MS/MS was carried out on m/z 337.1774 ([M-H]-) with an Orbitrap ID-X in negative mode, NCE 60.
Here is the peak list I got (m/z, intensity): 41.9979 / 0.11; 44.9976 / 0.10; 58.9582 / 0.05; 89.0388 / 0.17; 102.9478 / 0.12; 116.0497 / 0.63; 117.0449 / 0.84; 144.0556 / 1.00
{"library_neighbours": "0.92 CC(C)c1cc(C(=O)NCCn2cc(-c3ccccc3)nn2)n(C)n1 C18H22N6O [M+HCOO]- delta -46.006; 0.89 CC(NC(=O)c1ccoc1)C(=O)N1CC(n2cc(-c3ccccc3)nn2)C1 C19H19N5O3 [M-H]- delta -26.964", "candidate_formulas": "C17H32ClFOS (+0.1 ppm), C18H22N6O (-2.5 ppm), C12H27ClN6O3 (+4.0 ppm); 19 CHNOPSFCl formulas within 5 ppm", "formula": "C18H22N6O", "fragments": "144.0556 C8H6N3-, 117.0449 C7H5N2-, 41.9979 CNO-", "groups": "amide; benzene ring; pyrazole", "smiles": "Cc1c(C(=O)NCCn2cc(-c3ccccc3)nn2)cnn1C(C)C"}
